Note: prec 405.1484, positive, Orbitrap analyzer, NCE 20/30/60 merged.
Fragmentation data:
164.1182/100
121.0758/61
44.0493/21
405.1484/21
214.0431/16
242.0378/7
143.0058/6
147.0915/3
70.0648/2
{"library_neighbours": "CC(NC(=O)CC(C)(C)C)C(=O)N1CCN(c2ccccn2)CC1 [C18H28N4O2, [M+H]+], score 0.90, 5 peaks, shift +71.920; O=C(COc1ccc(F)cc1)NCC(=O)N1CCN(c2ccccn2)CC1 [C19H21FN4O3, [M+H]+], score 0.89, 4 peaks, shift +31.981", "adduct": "[M+H]+", "formula": "C20H22ClFN4O2", "fragments": "164.1182 C9H14N3+, 121.0758 C7H9N2+, 44.0493 C2H6N+", "name": "2-(2-CHLORO-6-FLUOROPHENYL)-N-{1-OXO-1-[4-(PYRIDIN-2-YL)PIPERAZIN-1-YL]PROPAN-2-YL}ACETAMIDE", "smiles": "CC(NC(=O)Cc1c(F)cccc1Cl)C(=O)N1CCN(c2ccccn2)CC1"}
